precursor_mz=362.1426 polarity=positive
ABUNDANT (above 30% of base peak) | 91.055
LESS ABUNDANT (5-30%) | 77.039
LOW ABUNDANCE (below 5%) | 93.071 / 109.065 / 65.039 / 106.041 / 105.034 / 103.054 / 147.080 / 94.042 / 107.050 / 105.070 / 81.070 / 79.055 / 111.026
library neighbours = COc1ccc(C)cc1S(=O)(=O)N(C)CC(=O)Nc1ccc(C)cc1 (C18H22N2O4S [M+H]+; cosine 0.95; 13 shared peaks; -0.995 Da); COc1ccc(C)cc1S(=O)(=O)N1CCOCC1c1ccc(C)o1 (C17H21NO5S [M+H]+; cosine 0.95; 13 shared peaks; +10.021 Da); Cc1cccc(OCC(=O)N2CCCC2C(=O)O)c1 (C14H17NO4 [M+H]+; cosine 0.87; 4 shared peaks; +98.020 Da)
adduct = [M+H]+
formula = C19H23NO4S
fragments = 109.065 C7H9O+; 93.071 C7H9+; 91.055 C7H7+; 77.039 C6H5+; 65.039 C5H5+
diagnostic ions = 91.055 = benzyl/tropylium, 77.039 = phenyl
smiles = COc1ccc(C)cc1S(=O)(=O)N1CC(C)OCC1c1ccccc1
instrument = Bruker timsTOF Pro 2
collision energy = 60 eV
ccs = 269.6
